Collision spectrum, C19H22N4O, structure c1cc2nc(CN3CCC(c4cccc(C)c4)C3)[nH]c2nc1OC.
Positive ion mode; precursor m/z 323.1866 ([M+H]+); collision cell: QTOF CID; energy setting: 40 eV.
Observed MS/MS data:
"162.067","1.000";"174.128","0.294";"145.102","0.206";"105.070","0.112";"134.072","0.083";"162.129","0.059";"130.078","0.022";"117.071","0.022";"121.041","0.021".
CCS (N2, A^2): 180.7
